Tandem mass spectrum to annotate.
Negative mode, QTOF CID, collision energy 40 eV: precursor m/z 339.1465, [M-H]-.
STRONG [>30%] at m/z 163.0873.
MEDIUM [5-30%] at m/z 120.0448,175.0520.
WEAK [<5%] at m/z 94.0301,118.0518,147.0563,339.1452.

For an [M-H]- ion, the uncharged species has mass 339.1465 + 1.0073 = 340.1538 Da.
Candidates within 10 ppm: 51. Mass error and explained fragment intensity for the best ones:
C18H20N4O3 +0.7 ppm, 100%
C11H20N10OS -1.3 ppm, 100%
C15H21FN4O4 -2.7 ppm, 100%
Parsimony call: C18H20N4O3 (+0.7 ppm, RDBE 11) beats C11H20N10OS, which covers the fragments equally but needs more heteroatom kinds.
So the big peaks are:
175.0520 C9H7N2O2-, loss of C9H12N2O
163.0873 C9H11N2O-, loss of C9H8N2O2
120.0448 C7H6NO-, loss of C11H13N3O2
Cleavage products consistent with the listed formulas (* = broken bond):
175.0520 *C(=O)NCc1ccc(C(N)=O)cc1
163.0873 *c1cncc(N2CCOCC2)c1
120.0448 *c1ccc(C(N)=O)cc1
Formula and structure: C18H20N4O3; NC(=O)c1ccc(CNC(=O)c2cncc(N3CCOCC3)c2)cc1
Some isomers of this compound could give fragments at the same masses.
